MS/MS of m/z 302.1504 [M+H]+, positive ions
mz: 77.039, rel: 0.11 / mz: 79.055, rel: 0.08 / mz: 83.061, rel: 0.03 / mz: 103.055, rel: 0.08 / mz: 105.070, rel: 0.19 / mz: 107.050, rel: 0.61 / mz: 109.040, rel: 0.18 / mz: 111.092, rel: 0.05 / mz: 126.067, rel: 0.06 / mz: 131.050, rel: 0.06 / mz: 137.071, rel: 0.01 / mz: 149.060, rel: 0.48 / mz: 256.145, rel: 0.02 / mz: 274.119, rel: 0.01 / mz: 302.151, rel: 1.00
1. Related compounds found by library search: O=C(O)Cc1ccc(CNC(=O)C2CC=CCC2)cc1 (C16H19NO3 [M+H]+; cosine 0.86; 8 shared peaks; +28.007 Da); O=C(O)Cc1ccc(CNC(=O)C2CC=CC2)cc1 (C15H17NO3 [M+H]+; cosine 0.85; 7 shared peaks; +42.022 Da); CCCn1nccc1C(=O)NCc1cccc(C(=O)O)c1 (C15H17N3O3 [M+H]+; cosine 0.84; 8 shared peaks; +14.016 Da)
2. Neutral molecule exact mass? 301.1426
3. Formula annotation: C16H19N3O3
4. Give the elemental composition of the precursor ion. C16H20N3O3+
5. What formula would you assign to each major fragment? 149.060 C9H9O2+; 109.040 C5H5N2O+; 107.050 C7H7O+; 105.070 C8H9+; 77.039 C6H5+
6. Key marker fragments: 77.039 = phenyl
7. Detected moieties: carboxylic acid; amide; benzene ring; pyrazole
8. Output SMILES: CCn1nc(C)cc1C(=O)NCc1ccc(CC(=O)O)cc1
9. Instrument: Bruker timsTOF Pro 2
10. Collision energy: 20/40/60 eV combined
11. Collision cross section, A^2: 163.7
